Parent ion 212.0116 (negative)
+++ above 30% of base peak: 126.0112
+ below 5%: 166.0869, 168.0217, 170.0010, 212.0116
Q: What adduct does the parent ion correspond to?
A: [M-H]-
Q: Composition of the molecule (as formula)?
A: C9H8ClNO3
Q: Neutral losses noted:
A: C2H2O (ketene) to 170.0010
Q: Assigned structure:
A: CC(=O)Nc1c(Cl)cccc1C(=O)O
Q: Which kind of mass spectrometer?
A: Orbitrap ID-X
Q: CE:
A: NCE 20%
